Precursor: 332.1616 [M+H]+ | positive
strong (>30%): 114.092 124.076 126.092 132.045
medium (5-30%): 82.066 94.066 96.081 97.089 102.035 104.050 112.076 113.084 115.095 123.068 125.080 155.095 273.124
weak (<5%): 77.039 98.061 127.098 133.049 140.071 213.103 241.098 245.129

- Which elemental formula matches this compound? C17H21N3O4
- Elemental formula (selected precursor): C17H22N3O4+
- Main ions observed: 126.092 C7H12NO+, 124.076 C7H10NO+, 114.092 C6H12NO+
- List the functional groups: amide; methoxy; nitrile; benzene ring; pyrrolidine
- Which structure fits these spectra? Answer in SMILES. CNC(=O)C1(COC)CCCN1C(=O)COc1ccccc1C#N
- Instrument: Bruker timsTOF Pro 2
- CE: 40 eV
- CCS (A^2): 171.8
